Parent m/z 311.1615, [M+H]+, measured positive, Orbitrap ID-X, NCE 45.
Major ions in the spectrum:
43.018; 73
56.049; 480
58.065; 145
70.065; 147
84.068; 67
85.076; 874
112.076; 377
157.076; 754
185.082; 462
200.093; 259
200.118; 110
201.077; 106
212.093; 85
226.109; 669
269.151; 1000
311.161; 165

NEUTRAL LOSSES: C2H2O (ketene) to 269.151
FORMULA: C16H18N6O
GROUPS: amide, benzene ring, piperazine
SMILES: CC(=O)N1CCN(c2nn3c(C)nnc3c3ccccc23)CC1
NAME: 1-(4-{3-methyl-[1,2,4]triazolo[3,4-a]phthalazin-6-yl}piperazin-1-yl)ethan-1-one
